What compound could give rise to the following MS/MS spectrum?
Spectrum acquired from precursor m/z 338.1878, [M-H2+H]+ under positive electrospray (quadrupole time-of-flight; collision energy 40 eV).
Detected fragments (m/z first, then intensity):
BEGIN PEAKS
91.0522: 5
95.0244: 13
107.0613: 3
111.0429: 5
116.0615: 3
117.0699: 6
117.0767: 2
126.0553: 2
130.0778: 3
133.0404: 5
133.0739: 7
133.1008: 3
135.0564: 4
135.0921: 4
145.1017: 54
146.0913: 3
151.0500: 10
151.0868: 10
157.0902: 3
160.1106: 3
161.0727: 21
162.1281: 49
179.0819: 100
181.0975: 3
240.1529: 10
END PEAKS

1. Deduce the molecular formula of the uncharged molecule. C20H25N3O2
2. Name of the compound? 2-[(2R,3R)-2-(1H-imidazol-2-yl)oxane-3-carbonyl]-4,4-dimethyl-1,2,3,4-tetrahydroisoquinoline
3. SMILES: CC1(C)CN(C(=O)C2CCCOC2c2ncc[nH]2)Cc2ccccc21
